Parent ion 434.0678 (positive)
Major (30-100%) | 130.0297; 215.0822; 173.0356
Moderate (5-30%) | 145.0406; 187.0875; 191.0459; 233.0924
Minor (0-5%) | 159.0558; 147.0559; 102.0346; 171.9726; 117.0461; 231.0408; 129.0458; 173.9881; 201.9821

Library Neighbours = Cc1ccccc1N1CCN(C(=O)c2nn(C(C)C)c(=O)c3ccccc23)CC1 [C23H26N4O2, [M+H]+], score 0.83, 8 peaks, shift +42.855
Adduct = [M+H]+
Candidate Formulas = C14H15N3O13 (+0.1 ppm), C20H17Cl2N3O4 (+2.1 ppm), C12H14F3N3O11 (+5.7 ppm), C25H6F3N5 (+6.9 ppm), C20H20NO4PS2 (+7.8 ppm); 289 CHNOPSFCl formulas within 10 ppm
Formula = C20H17Cl2N3O4
Smiles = C(OC(=O)c1nn(CCC)c(=O)c2ccccc12)C(=O)Nc1c(Cl)cccc1Cl
Name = [(2,6-dichlorophenyl)carbamoyl]methyl 4-oxo-3-propyl-3,4-dihydrophthalazine-1-carboxylate
Instrument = Bruker timsTOF Pro 2
Collision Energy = 40 eV
Ccs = 194.6
